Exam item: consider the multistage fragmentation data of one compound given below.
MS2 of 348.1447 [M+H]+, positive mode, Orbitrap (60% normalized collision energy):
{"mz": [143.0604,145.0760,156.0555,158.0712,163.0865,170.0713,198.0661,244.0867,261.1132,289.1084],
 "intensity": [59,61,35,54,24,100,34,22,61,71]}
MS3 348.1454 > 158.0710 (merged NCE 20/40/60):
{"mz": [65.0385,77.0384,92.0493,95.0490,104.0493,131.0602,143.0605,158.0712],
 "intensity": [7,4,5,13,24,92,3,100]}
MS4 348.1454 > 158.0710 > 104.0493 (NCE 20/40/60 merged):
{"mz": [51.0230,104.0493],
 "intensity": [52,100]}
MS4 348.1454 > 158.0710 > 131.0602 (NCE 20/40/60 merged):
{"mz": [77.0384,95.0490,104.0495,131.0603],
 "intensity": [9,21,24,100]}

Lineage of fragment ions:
C19H18N5O2+ -(C10H10N2O2)-> C9H8N3+ -(C2H2N2)-> C7H6N+
C19H18N5O2+ -(C10H10N2O2)-> C9H8N3+ -(CHN)-> C8H7N2+
Molecular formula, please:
C19H17N5O2
Putative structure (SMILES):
C(=O)(NC)c1cccc(N2CC(O)=C(c3nc4ccccc4[nH]3)C2=N)c1
